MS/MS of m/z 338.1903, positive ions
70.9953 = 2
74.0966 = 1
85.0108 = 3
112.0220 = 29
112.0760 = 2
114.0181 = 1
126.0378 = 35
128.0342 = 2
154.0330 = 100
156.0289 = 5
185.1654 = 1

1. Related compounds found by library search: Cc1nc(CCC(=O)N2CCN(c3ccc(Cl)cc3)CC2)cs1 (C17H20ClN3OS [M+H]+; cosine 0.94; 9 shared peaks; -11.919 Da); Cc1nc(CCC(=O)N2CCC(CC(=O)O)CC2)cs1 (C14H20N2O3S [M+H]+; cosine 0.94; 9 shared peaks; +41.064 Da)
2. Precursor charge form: [M+H]+
3. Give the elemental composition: C17H27N3O2S
4. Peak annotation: 154.0330 C7H8NOS+, 126.0378 C6H8NS+, 112.0220 C5H6NS+
5. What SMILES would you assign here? Cc1nc(CCC(=O)N2CCC(C(=O)N(C)C(C)C)CC2)cs1
6. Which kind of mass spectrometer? Bruker timsTOF Pro 2
7. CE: 40 eV
8. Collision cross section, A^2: 182.2
